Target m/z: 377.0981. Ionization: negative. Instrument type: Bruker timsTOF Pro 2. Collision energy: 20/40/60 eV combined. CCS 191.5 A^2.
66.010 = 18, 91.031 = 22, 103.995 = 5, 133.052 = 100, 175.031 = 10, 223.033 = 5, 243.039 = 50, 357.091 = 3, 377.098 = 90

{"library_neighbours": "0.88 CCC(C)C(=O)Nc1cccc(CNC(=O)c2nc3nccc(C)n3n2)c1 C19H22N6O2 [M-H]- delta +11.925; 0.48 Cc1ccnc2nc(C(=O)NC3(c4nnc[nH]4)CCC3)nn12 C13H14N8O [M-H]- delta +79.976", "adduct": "[M-H]-", "neutral_mass": "378.1052", "candidate_formulas": "C16H13F3N6O2 (+0.4 ppm), C17H22Cl2F2N2O (-6.2 ppm), C10H16ClFN10O3 (-6.8 ppm), C11H11F5N10 (-9.1 ppm), C15H23ClN2O5S (+9.9 ppm); 152 CHNOPSFCl formulas within 10 ppm", "formula": "C16H13F3N6O2", "precursor_ion": "C16H12F3N6O2-", "rdbe": "12", "smiles": "Cc1ccnc2nc(C(=O)Nc3cccc(C(=O)NCC(F)(F)F)c3)nn12"}
